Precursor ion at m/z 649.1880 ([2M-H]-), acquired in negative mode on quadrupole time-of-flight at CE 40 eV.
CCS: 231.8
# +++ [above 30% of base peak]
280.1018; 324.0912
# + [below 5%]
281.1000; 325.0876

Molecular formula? C15H19NO5S
Which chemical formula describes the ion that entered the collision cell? C30H37N2O10S2-
Main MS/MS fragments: 324.0912 C15H18NO5S-; 280.1018 C14H18NO3S-
Double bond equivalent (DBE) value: 7
Known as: 1-(3,4-dihydro-2H-1-benzopyran-6-sulfonyl)-3-methylpyrrolidine-3-carboxylic acid
What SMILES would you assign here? CC1(C(=O)O)CCN(S(=O)(=O)c2ccc3c(c2)CCCO3)C1
